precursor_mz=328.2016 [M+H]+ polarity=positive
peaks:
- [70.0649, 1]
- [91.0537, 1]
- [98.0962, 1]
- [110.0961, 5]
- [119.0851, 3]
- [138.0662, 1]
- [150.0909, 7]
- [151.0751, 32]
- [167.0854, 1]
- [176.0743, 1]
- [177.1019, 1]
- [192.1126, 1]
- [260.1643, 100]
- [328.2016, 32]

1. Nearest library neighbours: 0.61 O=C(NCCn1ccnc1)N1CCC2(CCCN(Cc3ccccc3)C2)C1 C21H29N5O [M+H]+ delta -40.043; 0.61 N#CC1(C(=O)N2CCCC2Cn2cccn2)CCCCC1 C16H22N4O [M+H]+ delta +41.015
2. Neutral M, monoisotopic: 327.1947
3. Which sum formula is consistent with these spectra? C19H25N3O2
4. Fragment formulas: 260.1643 C16H22NO2+, 151.0751 C9H11O2+, 150.0909 C9H12NO+
5. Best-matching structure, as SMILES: COc1cc(CN2C3CCC2CC(n2cccn2)C3)cc(OC)c1
6. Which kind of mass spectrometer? Orbitrap ID-X
7. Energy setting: NCE 30%
